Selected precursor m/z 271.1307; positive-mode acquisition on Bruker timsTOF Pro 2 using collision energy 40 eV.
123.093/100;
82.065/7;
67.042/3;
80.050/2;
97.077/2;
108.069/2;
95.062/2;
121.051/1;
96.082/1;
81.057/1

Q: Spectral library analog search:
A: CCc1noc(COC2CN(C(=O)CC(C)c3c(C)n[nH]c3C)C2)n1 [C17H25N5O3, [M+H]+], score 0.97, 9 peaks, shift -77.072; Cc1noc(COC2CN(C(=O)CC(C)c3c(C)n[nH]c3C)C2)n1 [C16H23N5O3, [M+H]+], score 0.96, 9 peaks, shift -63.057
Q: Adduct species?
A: [M+H]+
Q: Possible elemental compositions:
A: C13H14N6O (+1.9 ppm), C10H15FN6O2 (-2.3 ppm), C7H16F2N6O3 (-6.6 ppm), C17H18O3 (-8.0 ppm); 24 CHNOPSFCl formulas within 10 ppm
Q: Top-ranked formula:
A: C13H14N6O
Q: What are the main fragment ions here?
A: 123.093 C7H11N2+
Q: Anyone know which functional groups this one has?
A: pyrazole
Q: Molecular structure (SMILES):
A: c1(C(C)c2c(C)n[nH]c2C)nc(-c2cnccn2)no1
Q: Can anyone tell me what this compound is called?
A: 2-{5-[1-(3,5-dimethyl-1H-pyrazol-4-yl)ethyl]-1,2,4-oxadiazol-3-yl}pyrazine
